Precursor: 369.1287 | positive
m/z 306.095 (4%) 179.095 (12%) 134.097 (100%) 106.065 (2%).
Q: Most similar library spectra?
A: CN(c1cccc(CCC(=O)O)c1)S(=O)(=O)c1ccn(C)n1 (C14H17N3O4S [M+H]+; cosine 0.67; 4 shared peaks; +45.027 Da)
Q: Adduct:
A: [M+NH4]+
Q: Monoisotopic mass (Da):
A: 351.0941
Q: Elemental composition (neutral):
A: C17H18FNO4S
Q: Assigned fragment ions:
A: 306.095 C16H17FNO2S+, 179.095 C10H13NO2+, 134.097 C9H12N+
Q: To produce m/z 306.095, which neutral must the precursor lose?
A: CH5NO2
Q: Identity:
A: 2-[4-(3-fluoro-2-methylbenzenesulfonamido)phenyl]-2-methylpropanoic acid
Q: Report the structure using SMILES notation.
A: Cc1c(F)cccc1S(=O)(=O)Nc1ccc(C(C)(C)C(=O)O)cc1
Q: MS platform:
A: Bruker timsTOF Pro 2
Q: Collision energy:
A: 40 eV
Q: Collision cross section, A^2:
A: 184.1
